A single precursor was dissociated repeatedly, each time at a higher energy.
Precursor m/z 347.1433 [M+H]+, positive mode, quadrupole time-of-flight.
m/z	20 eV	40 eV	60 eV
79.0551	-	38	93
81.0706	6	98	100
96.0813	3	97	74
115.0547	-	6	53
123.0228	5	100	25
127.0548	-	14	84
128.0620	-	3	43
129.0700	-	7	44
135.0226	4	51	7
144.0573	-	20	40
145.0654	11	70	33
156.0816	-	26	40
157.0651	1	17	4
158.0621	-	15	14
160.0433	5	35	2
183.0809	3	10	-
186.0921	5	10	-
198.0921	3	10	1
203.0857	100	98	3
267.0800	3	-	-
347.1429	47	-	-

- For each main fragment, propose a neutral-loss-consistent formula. 186.0921 C12H12NO+; 160.0433 C6H10NO2S+; 157.0651 C11H9O+; 156.0816 C11H10N+; 145.0654 C10H9O+; 144.0573 C10H8O+; 129.0700 C10H9+; 128.0620 C10H8+
- What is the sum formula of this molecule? C18H22N2O3S
- What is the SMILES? O=S(=O)(NCCOc1cccc2ccccc12)N1CC2CCC1C2
- Proposed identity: N-[2-(naphthalen-1-yloxy)ethyl]-2-azabicyclo[2.2.1]heptane-2-sulfonamide
